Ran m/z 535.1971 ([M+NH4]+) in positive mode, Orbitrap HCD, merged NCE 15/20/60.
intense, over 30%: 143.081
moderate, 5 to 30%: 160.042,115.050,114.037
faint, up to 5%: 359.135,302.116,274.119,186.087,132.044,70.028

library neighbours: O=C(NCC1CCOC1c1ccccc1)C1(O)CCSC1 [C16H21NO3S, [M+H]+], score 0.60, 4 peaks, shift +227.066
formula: C23H27N5O7S
precursor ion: C23H31N6O7S+
class: Organic acids and derivatives > Carboxylic acids and derivatives > Amino acids, peptides, and analogues
smiles: CCN1CCN(C(=O)NC(C(=O)NC2C(=O)N3C2SC(C)(C)C3C(=O)O)c2ccccc2)C(=O)C1=O
name: piperacillin
